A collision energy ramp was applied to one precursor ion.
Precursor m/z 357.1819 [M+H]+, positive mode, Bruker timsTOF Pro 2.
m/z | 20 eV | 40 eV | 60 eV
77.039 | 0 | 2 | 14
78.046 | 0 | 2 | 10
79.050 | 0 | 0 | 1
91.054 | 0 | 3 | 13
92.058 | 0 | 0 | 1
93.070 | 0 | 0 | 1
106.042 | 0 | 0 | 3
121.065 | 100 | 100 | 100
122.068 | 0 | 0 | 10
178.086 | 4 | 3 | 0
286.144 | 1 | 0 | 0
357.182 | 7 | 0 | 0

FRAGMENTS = 121.065 C8H9O+, 91.054 C7H7+, 77.039 C6H5+
FORMULA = C20H24N2O4
SMILES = COc1ccc(CN(C)CC(=O)Nc2ccc3c(c2)OCCCO3)cc1
